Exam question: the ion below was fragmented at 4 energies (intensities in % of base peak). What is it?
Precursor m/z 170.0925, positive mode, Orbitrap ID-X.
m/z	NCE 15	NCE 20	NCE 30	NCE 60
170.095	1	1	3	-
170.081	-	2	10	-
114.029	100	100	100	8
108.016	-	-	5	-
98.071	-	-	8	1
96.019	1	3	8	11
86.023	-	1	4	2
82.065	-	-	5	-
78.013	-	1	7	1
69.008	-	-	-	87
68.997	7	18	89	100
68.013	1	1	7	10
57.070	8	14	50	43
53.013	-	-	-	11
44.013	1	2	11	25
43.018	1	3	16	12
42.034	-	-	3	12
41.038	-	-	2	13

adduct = [M+H]+
fragments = 114.029 C3H4N3O2+, 96.019 C3H2N3O+, 57.070 C4H9+, 53.013 C2HN2+, 41.038 C3H5+
formula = C7H11N3O2
smiles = CC(C)(C)n1cc(C(=O)O)nn1
